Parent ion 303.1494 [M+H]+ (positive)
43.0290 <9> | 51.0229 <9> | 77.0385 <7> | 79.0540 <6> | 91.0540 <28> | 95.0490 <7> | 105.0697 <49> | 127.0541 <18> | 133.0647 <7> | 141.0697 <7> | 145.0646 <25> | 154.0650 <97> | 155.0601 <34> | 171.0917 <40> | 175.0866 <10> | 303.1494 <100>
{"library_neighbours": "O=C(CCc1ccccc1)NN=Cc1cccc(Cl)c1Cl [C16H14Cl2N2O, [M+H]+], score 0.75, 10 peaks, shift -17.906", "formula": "C20H18N2O", "groups": "amide; benzene ring", "smiles": "O=C(CCc1ccccc1)NN=Cc1cccc2ccccc12", "name": "N'-(1-naphthylmethylene)-3-phenylpropanohydrazide", "instrument": "Orbitrap ID-X, MSn scans merged into one pseudo-MS2", "collision_energy": "NCE 20/30/40/60 merged"}
